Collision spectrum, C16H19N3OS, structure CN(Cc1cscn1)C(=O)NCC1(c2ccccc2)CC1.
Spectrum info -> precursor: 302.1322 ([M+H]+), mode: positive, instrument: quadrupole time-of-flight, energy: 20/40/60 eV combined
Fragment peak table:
* 70.9952	98
* 91.0550	25 <C7H7+>
* 98.0065	873 <C4H4NS+>
* 103.0553	21 <C8H7+>
* 129.0489	1000 <C5H9N2S+>
Collision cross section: 168.8
